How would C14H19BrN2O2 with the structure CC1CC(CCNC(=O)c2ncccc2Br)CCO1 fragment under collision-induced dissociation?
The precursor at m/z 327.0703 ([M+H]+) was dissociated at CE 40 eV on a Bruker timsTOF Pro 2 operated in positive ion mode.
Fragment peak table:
81.070,2 [C6H9+]
109.102,5 [C8H13+]
155.945,100 [C5H3BrN+]
173.956,11
183.940,74 [C6H3BrNO+]
200.966,2 [C6H6BrN2O+]
212.966,7 [C7H6BrN2O+]
Collision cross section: 168.8
